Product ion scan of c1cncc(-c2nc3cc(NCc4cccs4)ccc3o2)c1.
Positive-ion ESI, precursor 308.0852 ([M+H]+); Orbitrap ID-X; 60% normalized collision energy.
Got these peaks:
53.038 3
79.041 3 C5H5N+
97.010 100 C5H5S+
105.044 4 C6H5N2+
107.036 7
211.074 27 C12H9N3O+
